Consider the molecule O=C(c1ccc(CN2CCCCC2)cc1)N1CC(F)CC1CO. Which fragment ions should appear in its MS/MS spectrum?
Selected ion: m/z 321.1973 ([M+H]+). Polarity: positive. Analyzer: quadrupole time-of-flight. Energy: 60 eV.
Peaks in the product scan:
# mz|height
89.0397|29
90.0475|100
91.0551|82
105.0705|10
106.0672|9
118.0428|77
170.0971|18
177.0956|14
